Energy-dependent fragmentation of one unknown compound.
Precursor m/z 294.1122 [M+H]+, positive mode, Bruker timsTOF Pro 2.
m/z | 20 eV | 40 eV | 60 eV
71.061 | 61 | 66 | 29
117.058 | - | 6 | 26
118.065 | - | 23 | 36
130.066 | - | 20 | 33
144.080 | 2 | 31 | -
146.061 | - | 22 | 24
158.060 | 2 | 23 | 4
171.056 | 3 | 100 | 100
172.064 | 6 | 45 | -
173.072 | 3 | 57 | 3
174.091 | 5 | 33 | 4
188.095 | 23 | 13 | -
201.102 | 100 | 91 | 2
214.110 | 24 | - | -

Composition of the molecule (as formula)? C13H16ClN5O
Top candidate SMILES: CCN(C(=O)c1cn(CCN)nn1)c1cccc(Cl)c1
